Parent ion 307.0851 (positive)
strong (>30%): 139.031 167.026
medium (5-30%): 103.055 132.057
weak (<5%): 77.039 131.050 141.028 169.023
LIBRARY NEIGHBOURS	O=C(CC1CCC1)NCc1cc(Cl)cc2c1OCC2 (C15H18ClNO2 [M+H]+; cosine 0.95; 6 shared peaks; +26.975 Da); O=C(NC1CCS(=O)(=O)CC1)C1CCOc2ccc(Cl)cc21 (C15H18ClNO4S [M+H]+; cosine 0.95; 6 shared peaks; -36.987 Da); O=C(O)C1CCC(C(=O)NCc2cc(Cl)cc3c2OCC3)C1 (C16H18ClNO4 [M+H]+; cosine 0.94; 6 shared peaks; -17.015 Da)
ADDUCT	[M+H]+
NEUTRAL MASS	306.0771
FORMULA	C15H15ClN2O3
SMILES	O=C1NC(=O)C2CN(Cc3cc(Cl)cc4c3OCC4)CC12
INSTRUMENT	Bruker timsTOF Pro 2
COLLISION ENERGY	40 eV
CCS	168.7
